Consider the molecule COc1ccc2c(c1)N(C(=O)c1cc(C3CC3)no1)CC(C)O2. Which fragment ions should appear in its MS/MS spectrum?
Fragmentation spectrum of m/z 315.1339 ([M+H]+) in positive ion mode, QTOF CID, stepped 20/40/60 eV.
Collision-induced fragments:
over 30%:
150.0558 [C8H8NO2+] 179.0948 [C10H13NO2+] 315.1346 [C17H19N2O4+]
5 to 30%:
108.0452 [C6H6NO+] 123.0449 [C7H7O2+] 135.0322 [C7H5NO2+] 136.0402 [C7H6NO2+] 163.0660 178.0871 [C10H12NO2+]
Ion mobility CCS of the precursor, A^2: 174.1
